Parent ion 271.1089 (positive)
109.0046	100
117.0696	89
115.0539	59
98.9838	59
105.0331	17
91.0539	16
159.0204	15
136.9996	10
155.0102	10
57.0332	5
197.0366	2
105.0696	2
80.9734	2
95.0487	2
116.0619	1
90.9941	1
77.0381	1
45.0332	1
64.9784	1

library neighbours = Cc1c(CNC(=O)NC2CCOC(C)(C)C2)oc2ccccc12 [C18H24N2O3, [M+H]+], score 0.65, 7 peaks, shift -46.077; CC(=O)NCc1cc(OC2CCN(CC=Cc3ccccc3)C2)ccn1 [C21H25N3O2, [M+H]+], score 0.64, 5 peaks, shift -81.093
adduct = [M+H]+
formula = C13H19O4P
precursor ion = C13H20O4P+
smiles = CCOP(=O)(OCC)C(C)C(=O)c1ccccc1
instrument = Orbitrap ID-X
collision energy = 60% (normalized)
